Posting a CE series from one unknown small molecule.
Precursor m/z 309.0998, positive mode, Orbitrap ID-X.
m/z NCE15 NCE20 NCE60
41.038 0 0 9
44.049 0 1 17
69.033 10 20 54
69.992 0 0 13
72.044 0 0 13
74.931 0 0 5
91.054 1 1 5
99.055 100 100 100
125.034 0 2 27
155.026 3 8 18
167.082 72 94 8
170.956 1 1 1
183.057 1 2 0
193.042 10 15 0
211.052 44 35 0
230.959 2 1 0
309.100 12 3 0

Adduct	[M+H]+
Fragments	211.052 C11H12ClO2+, 193.042 C11H10ClO+, 167.082 C8H11N2O2+, 155.026 C8H8ClO+, 125.034 C5H5N2O2+, 99.055 C4H7N2O+, 72.044 C3H6NO+, 69.033 C4H5O+
Formula	C15H17ClN2O3
Smiles	Cc1cc(NC(=O)CCCOc2ccc(Cl)cc2C)no1
